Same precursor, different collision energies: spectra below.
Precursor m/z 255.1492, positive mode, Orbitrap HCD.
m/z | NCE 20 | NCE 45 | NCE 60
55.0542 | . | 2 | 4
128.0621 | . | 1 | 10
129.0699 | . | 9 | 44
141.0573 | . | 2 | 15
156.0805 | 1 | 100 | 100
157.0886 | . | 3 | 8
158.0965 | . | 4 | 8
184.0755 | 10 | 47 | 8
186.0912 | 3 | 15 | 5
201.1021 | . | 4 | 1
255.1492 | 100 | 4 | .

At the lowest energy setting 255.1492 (C16H19N2O+) is the base peak; at the highest, 156.0805 (C11H10N+) is.
adduct	[M+H]+
fragments	186.0912 C12H12NO+, 184.0755 C12H10NO+, 156.0805 C11H10N+, 141.0573 C10H7N+
formula	C16H18N2O
smiles	Cc1ccc2nc(C)c(C(=O)NCC3CC3)cc2c1
